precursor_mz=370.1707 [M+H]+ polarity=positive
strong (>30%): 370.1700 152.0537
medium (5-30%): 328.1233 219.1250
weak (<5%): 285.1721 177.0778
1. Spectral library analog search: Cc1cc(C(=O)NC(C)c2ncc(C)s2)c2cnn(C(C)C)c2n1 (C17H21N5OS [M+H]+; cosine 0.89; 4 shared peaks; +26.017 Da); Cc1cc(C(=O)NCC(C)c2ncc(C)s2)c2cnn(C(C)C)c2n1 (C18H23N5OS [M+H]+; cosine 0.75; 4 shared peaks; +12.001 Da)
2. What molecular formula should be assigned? C19H23N5OS
3. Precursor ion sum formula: C19H24N5OS+
4. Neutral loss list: C3H6 (propene) to 328.1233
5. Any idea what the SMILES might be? Cc1cc(C(=O)NC2(c3nccs3)CCCC2)c2cnn(C(C)C)c2n1
6. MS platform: Bruker timsTOF Pro 2
7. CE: 20 eV
8. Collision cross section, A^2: 194.8
